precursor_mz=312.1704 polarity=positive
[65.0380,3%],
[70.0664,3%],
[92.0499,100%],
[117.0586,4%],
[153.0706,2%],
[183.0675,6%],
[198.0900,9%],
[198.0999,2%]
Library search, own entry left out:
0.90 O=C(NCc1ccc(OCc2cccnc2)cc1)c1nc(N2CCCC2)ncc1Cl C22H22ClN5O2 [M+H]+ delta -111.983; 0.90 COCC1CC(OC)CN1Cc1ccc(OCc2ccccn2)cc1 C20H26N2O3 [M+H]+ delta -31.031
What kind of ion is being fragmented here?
[M+H]+
Candidate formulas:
C18H21N3O2 (-0.8 ppm), C15H22FN3O3 (-4.5 ppm), C11H26FN5S2 (+5.6 ppm), C14H17N9 (+7.8 ppm), C13H27FNO4P (-9.8 ppm); 25 CHNOPSFCl formulas within 10 ppm
Which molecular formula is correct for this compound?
C18H21N3O2
Any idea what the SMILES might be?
c1(COc2ccc(CN3CCCC3C(N)=O)cc2)ccccn1
MS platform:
Bruker timsTOF Pro 2
Energy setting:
40 eV
CCS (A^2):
166.9
